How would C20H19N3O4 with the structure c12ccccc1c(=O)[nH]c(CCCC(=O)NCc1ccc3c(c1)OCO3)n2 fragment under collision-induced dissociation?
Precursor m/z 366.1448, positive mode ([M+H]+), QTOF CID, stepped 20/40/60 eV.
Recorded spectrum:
77.040   0.06 "C6H5+" | 79.056   0.02 "C6H7+" | 105.034   0.04 "C7H5O+" | 135.045   1.00 "C8H7O2+" | 187.088   0.18 "C11H11N2O+" | 215.082   0.25 "C12H11N2O2+" | 366.145   0.36 "C20H20N3O4+"
